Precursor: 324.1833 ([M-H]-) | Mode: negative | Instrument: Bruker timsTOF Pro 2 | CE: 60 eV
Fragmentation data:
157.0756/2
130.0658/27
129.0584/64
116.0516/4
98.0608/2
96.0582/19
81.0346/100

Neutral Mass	325.1903
Formula	C18H23N5O
Rdbe	10
Groups	alcohol; tertiary amine; benzene ring; indole; piperidine
Name	1-[(1H-indol-4-yl)methyl]-3-[(4-methyl-4H-1,2,4-triazol-3-yl)methyl]piperidin-3-ol
Smiles	Cn1cnnc1CC1(O)CCCN(Cc2cccc3[nH]ccc23)C1
